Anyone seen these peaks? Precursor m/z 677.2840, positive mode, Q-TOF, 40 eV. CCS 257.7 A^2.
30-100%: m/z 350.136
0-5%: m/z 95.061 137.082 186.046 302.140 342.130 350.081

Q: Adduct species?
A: [2M+Na]+
Q: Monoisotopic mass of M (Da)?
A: 327.1471
Q: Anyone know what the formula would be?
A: C19H21NO4
Q: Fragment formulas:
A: 350.136 C19H21NNaO4+, 302.140 C17H20NO4+
Q: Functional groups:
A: lactam; alcohol; benzene ring
Q: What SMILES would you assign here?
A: Cc1ccccc1OCC(O)COc1ccc2c(c1)CCC(=O)N2
